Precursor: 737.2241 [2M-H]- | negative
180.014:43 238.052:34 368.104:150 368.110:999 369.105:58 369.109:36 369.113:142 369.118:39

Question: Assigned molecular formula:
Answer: C19H19N3O3S
Question: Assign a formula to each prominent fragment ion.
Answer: 180.014 C8H6NO2S-
Question: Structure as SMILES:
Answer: CC(=O)N1c2ccc(S(=O)(=O)Nc3ccc4[nH]ccc4c3)cc2CC1C
Question: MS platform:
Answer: Bruker timsTOF Pro 2
Question: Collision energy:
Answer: 40 eV
Question: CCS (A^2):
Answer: 264.4
